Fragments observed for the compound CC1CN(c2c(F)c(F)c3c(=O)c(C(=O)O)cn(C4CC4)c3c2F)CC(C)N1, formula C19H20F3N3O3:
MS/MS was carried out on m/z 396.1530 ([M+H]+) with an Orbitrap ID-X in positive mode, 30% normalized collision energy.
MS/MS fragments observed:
# | m/z (Th) | I(rel) % | ion
1 | 58.065 | 22 | C3H8N+
2 | 84.081 | 9 | C5H10N+
3 | 98.096 | 10 | C6H12N+
4 | 254.066 | 4 | C12H9F3N2O+
5 | 255.074 | 5 | C12H10F3N2O+
6 | 271.112 | 2 | 
7 | 295.106 | 100 | C15H14F3N2O+
8 | 332.157 | 5 | C18H20F2N3O+
9 | 335.136 | 3 | C18H18F3N2O+
10 | 350.148 | 3 | C18H19F3N3O+
11 | 352.163 | 62 | C18H21F3N3O+
12 | 396.153 | 11 | C19H21F3N3O3+
